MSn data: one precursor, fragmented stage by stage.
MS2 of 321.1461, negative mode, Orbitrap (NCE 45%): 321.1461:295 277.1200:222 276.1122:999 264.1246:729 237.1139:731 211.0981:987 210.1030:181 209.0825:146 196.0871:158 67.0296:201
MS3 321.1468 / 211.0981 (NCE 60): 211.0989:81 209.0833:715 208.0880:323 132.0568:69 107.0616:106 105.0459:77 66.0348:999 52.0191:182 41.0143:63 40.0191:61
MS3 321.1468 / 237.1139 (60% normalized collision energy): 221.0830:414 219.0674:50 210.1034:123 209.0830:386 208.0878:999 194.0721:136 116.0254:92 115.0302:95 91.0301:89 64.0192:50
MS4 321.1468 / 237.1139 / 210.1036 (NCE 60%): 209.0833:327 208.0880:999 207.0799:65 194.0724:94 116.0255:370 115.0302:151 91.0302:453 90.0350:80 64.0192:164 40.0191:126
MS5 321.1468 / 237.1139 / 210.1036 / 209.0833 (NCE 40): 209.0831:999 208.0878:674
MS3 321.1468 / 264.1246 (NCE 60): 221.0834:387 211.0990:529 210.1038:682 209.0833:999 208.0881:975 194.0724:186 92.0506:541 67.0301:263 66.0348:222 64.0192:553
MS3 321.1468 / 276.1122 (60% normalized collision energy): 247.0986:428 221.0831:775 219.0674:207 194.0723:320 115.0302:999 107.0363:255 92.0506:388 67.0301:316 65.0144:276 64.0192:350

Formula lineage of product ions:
C17H17N6O-, minus C5H6N2O gives C12H11N4-
C17H17N6O-, minus C2H3NO gives C15H14N5-
C17H17N6O-, minus C2H5O gives C15H12N6-
Adduct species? [M-H]-. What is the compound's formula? C17H18N6O. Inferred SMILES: OCCn1cc(Nc2nc(-c3cccnc3)nc3c2CCC3)cn1.
